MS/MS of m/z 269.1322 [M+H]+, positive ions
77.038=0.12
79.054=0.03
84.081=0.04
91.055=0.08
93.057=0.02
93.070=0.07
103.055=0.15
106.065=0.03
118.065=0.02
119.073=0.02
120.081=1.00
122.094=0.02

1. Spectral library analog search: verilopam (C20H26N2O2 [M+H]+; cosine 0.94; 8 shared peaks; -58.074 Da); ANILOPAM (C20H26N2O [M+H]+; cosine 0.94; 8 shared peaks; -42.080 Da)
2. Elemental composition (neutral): C13H20N2O2S
3. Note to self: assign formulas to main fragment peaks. 120.081 C8H10N+; 103.055 C8H7+; 77.038 C6H5+
4. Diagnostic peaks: 84.081 = tetrahydropyridinium (piperidine type); 77.038 = phenyl
5. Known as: N-(2,3-dimethylphenyl)piperidine-1-sulfonamide
6. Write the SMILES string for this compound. Cc1cccc(NS(=O)(=O)N2CCCCC2)c1C
7. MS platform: Bruker timsTOF Pro 2
8. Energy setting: 40 eV
9. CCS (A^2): 157.9
